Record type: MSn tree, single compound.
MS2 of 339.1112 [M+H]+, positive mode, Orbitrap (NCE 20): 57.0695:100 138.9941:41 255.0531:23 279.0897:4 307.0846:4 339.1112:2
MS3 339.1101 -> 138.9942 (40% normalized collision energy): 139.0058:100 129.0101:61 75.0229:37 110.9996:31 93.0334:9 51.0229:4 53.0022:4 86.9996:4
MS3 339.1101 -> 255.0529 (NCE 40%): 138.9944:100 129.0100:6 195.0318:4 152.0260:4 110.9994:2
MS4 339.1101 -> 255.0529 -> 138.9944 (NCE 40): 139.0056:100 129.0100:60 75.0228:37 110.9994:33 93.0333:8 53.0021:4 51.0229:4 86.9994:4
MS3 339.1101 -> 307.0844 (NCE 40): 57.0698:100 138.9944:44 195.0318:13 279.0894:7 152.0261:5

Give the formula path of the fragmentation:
C16H20ClN2O4+ -(C9H16N2O3)-> C7H4ClO+
C16H20ClN2O4+ -(C5H8O)-> C11H12ClN2O3+ -(C4H8N2O2)-> C7H4ClO+
C16H20ClN2O4+ -(CH4O)-> C15H16ClN2O3+
1. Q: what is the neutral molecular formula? C16H19ClN2O4
2. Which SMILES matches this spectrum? N1=C(C(=O)OC)CC(O)(C(C)(C)C)N1C(=O)c1cccc(Cl)c1
